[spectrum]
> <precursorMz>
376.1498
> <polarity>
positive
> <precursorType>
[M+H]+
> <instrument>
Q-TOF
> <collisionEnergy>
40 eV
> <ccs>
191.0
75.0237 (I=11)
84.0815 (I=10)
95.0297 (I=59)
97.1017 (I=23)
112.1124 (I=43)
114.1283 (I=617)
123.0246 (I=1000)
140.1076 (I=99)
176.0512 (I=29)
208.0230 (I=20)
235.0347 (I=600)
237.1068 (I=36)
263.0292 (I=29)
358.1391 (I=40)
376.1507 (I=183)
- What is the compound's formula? C19H22FN3O2S
- Identity: N-{4-[2-(azocan-1-yl)-2-oxoethyl]-1,3-thiazol-2-yl}-2-fluorobenzamide
- Structure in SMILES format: O=C(Nc1nc(CC(=O)N2CCCCCCC2)cs1)c1ccccc1F
